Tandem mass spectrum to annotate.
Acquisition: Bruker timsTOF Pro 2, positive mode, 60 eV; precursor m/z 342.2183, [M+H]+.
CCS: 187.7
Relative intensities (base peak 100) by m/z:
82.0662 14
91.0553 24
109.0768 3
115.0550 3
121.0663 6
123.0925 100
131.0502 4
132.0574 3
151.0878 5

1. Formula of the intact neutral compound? C20H27N3O2
2. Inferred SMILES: COc1ccccc1C1(CNC(=O)Cc2c(C)nn(C)c2C)CCC1
